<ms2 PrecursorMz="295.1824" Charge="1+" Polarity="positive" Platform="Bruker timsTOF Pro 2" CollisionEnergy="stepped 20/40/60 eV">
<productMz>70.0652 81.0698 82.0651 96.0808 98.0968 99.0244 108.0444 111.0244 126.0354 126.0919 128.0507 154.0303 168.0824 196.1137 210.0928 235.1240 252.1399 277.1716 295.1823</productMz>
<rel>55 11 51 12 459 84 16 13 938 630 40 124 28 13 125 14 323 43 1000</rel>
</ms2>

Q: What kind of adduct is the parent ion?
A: [M+H]+
Q: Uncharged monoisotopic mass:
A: 294.1744
Q: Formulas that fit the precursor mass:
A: C18H27ClO (+0.3 ppm), C13H24F2N2O3 (-1.3 ppm), C16H23FN2O2 (+2.6 ppm), C13H27FN2O2S (-8.9 ppm), C11H21F3N6 (-9.7 ppm); 14 CHNOPSFCl formulas within 10 ppm
Q: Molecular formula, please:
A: C16H23FN2O2
Q: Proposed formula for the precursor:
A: C16H24FN2O2+
Q: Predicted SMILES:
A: CC(C)Oc1ccc(NC(=O)C2CCCNC2C)c(F)c1
